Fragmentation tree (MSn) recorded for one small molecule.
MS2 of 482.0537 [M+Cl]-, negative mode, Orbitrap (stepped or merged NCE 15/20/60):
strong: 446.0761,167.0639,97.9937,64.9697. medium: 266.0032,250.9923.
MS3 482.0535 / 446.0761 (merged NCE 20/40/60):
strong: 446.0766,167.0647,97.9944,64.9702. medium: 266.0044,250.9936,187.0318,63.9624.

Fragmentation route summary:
C21H22Cl2N3O2S2-, minus ClH gives C21H21ClN3O2S2-
Suggest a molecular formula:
C21H22ClN3O2S2
SMILES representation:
O=S(=O)(NCC1CCCN(c2nccs2)C1)c1cccc(-c2ccc(Cl)cc2)c1
